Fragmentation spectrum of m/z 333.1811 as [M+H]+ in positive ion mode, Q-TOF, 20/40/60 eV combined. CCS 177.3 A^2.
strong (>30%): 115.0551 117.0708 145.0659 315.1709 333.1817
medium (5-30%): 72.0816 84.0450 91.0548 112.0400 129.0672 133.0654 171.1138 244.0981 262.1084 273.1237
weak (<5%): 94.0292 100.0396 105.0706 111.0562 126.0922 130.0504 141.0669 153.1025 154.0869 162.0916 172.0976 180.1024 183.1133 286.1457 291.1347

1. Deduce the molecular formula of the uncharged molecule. C18H24N2O4
2. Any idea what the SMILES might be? CC(C)N1CC(C(=O)NCC(Cc2ccccc2)C(=O)O)CC1=O
3. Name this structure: 2-benzyl-3-{[5-oxo-1-(propan-2-yl)pyrrolidin-3-yl]formamido}propanoic acid
